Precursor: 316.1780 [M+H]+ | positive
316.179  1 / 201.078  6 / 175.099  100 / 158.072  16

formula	C16H21N5O2
precursor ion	C16H22N5O2+
fragments	201.078 C10H9N4O+; 175.099 C9H11N4+; 158.072 C9H8N3+
rdbe	9
smiles	O=C(NCc1nc(-c2ccccc2)n[nH]1)NC1CCC(O)CC1
instrument	Bruker timsTOF Pro 2
collision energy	20 eV
ccs	184.3
